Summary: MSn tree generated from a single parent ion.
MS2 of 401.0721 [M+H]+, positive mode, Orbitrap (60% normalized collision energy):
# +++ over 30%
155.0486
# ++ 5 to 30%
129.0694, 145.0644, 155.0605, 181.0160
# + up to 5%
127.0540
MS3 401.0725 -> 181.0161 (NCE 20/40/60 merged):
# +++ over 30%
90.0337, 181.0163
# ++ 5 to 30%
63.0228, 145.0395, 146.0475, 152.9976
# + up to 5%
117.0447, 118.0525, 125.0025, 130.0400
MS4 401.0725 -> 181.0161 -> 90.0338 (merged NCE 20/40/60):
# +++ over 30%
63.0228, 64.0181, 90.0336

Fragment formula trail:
C20H18ClN2O3S+ -(C12H12O2S)-> C8H6ClN2O+ -(C2H2ClNO)-> C6H4N+
FORMULA: C20H17ClN2O3S
SMILES: O=C(Nc1ccc(Cl)c(N2CCCS2(=O)=O)c1)c1cccc2ccccc12
